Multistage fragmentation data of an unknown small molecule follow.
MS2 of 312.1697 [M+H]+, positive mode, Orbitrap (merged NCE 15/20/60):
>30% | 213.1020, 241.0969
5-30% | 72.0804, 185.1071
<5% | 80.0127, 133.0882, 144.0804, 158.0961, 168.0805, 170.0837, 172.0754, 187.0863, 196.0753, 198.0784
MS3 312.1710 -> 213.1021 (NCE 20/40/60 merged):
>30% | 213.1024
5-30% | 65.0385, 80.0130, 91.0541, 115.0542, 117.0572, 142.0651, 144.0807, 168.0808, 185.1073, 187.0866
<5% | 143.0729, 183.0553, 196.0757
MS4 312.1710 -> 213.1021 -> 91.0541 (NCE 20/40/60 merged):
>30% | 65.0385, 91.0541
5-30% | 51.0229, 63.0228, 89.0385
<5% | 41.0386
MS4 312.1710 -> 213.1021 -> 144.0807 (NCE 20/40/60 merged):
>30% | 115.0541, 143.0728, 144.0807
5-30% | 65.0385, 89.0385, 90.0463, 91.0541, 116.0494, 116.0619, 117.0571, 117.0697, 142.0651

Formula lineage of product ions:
C18H22N3O2+ -(C5H9NO)-> C13H13N2O+ -(C6H6N2O)-> C7H7+
Formula	C18H21N3O2
Smiles	Cc1ccc(-c2ccc(=O)n(C(C)C(=O)N3CCCC3)n2)cc1
